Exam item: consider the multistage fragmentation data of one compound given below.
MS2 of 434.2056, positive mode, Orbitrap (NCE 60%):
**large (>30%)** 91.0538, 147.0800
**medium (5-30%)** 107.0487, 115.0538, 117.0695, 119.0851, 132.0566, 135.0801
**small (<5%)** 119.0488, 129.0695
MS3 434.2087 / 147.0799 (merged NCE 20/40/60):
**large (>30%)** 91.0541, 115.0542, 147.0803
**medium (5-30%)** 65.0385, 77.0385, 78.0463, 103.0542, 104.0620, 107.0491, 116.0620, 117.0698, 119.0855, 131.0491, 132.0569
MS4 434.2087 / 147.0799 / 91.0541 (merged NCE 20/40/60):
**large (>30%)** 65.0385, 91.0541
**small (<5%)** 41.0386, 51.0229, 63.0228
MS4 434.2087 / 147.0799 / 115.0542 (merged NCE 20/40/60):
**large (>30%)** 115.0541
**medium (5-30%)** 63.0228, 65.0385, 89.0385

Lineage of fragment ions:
C25H28N3O4+, minus C15H17N3O3 gives C10H11O+, minus C3H4O gives C7H7+
C25H28N3O4+, minus C15H17N3O3 gives C10H11O+, minus CH4O gives C9H7+
Adduct	[M+H]+
Formula	C25H27N3O4
Smiles	COc1ccc(C2(C(=O)N3CCCC(c4noc(-c5cccc(OC)c5)n4)C3)CC2)cc1
Name	3-[5-(3-METHOXYPHENYL)-1,2,4-OXADIAZOL-3-YL]-1-[1-(4-METHOXYPHENYL)CYCLOPROPANECARBONYL]PIPERIDINE
